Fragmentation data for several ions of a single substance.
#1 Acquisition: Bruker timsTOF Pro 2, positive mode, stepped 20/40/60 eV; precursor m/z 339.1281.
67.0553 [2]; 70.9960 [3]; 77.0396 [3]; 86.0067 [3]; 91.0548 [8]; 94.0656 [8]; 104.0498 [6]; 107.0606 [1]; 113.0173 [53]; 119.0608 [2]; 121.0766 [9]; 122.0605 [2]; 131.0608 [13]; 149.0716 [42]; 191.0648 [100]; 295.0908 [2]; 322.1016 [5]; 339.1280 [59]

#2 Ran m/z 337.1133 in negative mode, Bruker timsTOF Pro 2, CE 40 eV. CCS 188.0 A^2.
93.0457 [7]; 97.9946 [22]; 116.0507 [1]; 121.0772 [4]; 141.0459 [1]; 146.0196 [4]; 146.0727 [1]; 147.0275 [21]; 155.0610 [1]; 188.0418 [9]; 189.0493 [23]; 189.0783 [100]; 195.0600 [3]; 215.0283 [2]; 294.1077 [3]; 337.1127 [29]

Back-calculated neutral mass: 338.1208 from 339.1281 as [M+H]+, 338.1206 from 337.1133 as [M-H]-.
{"formula": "C18H18N4OS", "fragments": "from the [M+H]+ precursor, 191.0648 C10H11N2S+; 149.0716 C8H9N2O+; 131.0608 C8H7N2+; 121.0766 C7H9N2+; 113.0173 C4H5N2S+", "smiles": "CC(C)c1ncncc1C(=O)Nc1nc(Cc2ccccc2)cs1"}
